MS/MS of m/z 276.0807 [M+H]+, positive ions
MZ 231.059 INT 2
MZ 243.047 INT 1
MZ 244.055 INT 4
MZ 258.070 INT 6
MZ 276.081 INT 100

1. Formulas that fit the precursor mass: C10H14FN3O3S (-2.1 ppm), C13H13N3O2S (+2.1 ppm), C8H8F3N7O (-3.0 ppm); 18 CHNOPSFCl formulas within 5 ppm
2. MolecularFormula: C13H13N3O2S
3. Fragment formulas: 258.070 C13H12N3OS+; 244.055 C12H10N3OS+
4. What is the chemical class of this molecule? Bipyridines and oligopyridines
5. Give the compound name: Collismycin A
6. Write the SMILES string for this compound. COc1cc(-c2ccccn2)nc(C=NO)c1SC
7. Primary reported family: Streptomycetaceae
8. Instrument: Orbitrap ID-X
9. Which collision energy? NCE 20%
